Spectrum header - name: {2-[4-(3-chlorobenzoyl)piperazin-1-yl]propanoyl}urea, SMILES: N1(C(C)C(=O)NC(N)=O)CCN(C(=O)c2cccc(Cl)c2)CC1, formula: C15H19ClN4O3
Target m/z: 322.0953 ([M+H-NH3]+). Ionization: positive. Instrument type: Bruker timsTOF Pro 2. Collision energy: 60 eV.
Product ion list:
[74.015=35 75.023=127 111.000=1000 138.995=300]
